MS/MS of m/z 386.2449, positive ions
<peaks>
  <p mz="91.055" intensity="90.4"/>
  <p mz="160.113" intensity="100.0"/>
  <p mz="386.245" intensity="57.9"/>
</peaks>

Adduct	[M+H]+
Neutral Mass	385.2365
Candidate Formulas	C22H31N3O3 (+2.8 ppm), C19H35N3O3S (-5.9 ppm), C17H31F4N3O2 (+6.2 ppm); 44 CHNOPSFCl formulas within 10 ppm
Formula	C22H31N3O3
Diagnostic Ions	91.055 = benzyl/tropylium
Groups	amide, tertiary amine, benzene ring, piperidine, morpholine, pyrrolidine
Name	4-[1-(1-benzylpyrrolidine-2-carbonyl)piperidine-3-carbonyl]morpholine
Smiles	O=C(C1CCCN(C(=O)C2CCCN2Cc2ccccc2)C1)N1CCOCC1
Instrument	Bruker timsTOF Pro 2
Collision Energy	20/40/60 eV combined
Ccs	193.8
